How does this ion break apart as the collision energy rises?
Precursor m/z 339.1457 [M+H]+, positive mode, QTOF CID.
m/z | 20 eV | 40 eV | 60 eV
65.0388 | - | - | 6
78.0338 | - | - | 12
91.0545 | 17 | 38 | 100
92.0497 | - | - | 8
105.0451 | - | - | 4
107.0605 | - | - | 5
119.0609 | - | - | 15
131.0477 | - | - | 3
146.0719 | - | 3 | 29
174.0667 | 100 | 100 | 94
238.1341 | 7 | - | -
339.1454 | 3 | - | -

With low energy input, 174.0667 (C9H8N3O+) is the prominent product ion; with high energy input, 91.0545 (C7H7+) is.
What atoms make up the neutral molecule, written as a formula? C18H18N4O3
What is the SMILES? Cc1cc(C)n2ncc(C(=O)NCC(=O)OCc3ccccc3)c2n1
